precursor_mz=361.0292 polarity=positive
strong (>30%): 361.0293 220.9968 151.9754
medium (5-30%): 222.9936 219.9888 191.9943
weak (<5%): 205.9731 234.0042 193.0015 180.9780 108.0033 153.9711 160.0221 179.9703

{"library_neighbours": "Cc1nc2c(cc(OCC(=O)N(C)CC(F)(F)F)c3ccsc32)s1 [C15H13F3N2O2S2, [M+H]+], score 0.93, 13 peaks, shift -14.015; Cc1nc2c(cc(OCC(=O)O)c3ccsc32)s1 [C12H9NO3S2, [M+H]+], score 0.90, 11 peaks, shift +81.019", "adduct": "[M+H]+", "neutral_mass": "360.0214", "candidate_formulas": "C14H11F3N2O2S2 (+1.4 ppm), C9H7ClF2N10S (-3.7 ppm), C9H12ClF3N6S2 (+3.8 ppm), C18H7F3O5 (-7.3 ppm); 168 CHNOPSFCl formulas within 10 ppm", "formula": "C14H11F3N2O2S2", "precursor_ion": "C14H12F3N2O2S2+", "fragments": "234.0042 C11H8NOS2+, 219.9888 C10H6NOS2+, 205.9731 C9H4NOS2+, 193.0015 C9H7NS2+", "smiles": "Cc1nc2c(cc(OCC(=O)NCC(F)(F)F)c3ccsc32)s1", "instrument": "Bruker timsTOF Pro 2", "collision_energy": "20/40/60 eV combined", "ccs": "175.1"}
